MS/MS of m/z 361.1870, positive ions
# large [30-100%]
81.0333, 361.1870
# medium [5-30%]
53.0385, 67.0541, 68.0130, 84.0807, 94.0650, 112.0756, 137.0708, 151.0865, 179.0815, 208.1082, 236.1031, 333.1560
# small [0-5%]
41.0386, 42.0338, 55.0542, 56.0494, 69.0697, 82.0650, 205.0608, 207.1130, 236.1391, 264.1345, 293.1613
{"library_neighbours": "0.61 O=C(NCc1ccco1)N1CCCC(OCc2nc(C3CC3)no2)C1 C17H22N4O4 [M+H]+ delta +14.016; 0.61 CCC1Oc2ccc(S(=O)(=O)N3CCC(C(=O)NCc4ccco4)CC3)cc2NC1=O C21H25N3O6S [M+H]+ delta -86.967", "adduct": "[M+H]+", "formula": "C18H24N4O4", "groups": "amide; piperidine; furan; pyrimidine", "smiles": "CCn1c(N2CCCC(C(=O)NCc3ccco3)C2)cc(=O)n(C)c1=O", "name": "1-(3-ETHYL-1-METHYL-2,6-DIOXO-1,2,3,6-TETRAHYDROPYRIMIDIN-4-YL)-N-[(FURAN-2-YL)METHYL]PIPERIDINE-3-CARBOXAMIDE", "instrument": "Orbitrap ID-X, MSn scans merged into one pseudo-MS2", "collision_energy": "merged NCE 20/40/45/60"}
